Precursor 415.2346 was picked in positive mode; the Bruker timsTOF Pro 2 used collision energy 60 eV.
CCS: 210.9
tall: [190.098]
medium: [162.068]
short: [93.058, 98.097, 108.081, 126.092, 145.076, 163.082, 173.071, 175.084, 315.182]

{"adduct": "[M+H]+", "formula": "C22H30N4O4", "smiles": "Cc1cc(=O)c(-c2noc(C3CCN(C(=O)OC(C)(C)C)C(C)C3)n2)c2n1CCC2"}
